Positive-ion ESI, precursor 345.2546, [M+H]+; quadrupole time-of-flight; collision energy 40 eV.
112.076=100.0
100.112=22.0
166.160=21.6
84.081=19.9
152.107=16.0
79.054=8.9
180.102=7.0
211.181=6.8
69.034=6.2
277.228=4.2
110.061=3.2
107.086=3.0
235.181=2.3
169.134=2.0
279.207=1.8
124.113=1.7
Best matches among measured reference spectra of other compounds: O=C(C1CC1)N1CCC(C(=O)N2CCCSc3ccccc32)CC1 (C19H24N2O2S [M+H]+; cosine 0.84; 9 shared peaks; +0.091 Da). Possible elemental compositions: C21H32N2O2 (+2.7 ppm), C11H30F2N8O2 (+3.9 ppm), C14H29FN8O (+7.2 ppm); 14 CHNOPSFCl formulas within 10 ppm. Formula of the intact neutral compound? C21H32N2O2. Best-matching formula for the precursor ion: C21H33N2O2+. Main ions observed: 166.160 C11H20N+, 112.076 C6H10NO+, 100.112 C6H14N+. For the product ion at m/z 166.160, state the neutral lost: C10H13NO2. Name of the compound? N-({bicyclo[2.2.1]hept-5-en-2-yl}methyl)-1-cyclopropanecarbonyl-N-(propan-2-yl)piperidine-4-carboxamide. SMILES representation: CC(C)N(CC1CC2C=CC1C2)C(=O)C1CCN(C(=O)C2CC2)CC1.
